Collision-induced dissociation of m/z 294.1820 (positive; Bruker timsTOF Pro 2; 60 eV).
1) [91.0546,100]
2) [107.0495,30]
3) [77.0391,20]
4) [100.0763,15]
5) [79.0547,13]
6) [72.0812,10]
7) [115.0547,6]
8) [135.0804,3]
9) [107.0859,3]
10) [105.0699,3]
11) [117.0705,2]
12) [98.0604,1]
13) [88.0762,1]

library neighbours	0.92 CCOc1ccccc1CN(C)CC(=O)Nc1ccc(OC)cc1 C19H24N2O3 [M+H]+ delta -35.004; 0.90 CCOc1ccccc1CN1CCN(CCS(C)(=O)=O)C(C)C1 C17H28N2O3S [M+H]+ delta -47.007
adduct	[M+H]+
formula	C15H23N3O3
fragments	107.0495 C7H7O+, 91.0546 C7H7+, 77.0391 C6H5+
groups	amide, urea, benzene ring
smiles	O(CC)c1ccccc1CNC(=O)NCC(C)(C)C(N)=O
